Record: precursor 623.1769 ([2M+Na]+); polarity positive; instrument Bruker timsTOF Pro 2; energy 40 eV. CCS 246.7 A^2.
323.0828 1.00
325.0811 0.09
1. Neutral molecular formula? C16H16N2O2S
